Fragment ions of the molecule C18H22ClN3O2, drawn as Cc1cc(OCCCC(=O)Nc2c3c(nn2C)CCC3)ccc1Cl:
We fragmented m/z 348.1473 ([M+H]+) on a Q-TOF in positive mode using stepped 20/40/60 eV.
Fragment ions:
348.1483:100[C18H23ClN3O2+] 138.1032:99[C7H12N3+] 110.0718:17[C5H8N3+] 121.0765:14[C7H9N2+] 206.1293:8[C11H16N3O+] 94.0655:8 136.0874:7[C7H10N3+] 109.0761:7[C6H9N2+]
